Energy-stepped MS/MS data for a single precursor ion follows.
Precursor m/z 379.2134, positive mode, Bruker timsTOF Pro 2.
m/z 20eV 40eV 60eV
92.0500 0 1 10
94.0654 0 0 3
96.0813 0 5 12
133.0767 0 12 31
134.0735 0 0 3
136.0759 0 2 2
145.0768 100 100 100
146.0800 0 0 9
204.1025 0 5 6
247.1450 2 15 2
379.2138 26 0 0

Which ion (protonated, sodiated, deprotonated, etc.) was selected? [M+H]+
Determine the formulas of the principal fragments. 247.1450 C14H19N2O2+, 145.0768 C9H9N2+, 133.0767 C8H9N2+, 96.0813 C6H10N+
What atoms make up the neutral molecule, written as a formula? C22H26N4O2
SMILES: N(C(=O)C1CCN(Cc2cnc3ccc(C)cn23)CC1)c1ccccc1OC
